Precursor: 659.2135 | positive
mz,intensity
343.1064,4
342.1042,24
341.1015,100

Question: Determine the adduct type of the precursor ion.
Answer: [2M+Na]+
Question: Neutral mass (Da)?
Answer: 318.1117
Question: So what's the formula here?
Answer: C18H14N4O2
Question: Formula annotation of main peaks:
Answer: 341.1015 C18H14N4NaO2+
Question: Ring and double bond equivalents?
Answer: 14
Question: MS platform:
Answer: Bruker timsTOF Pro 2
Question: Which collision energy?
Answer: 40 eV
Question: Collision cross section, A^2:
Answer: 249.9
